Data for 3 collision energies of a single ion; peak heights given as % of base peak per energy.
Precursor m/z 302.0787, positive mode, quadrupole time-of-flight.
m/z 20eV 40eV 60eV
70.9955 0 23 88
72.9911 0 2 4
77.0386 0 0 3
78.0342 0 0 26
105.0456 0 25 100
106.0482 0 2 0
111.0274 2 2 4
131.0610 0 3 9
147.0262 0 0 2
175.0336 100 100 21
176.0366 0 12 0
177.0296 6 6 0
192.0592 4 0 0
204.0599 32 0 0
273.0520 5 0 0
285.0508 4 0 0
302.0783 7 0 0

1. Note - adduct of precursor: [M+H]+
2. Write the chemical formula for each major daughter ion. 204.0599 C10H10N3S+, 175.0336 C9H7N2S+, 78.0342 C5H4N+
3. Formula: C15H15N3S2
4. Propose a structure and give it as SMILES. c1ccc(-c2nc(CNCCc3cccs3)cs2)nc1
5. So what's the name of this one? {[2-(pyridin-2-yl)-1,3-thiazol-4-yl]methyl}[2-(thiophen-2-yl)ethyl]amine
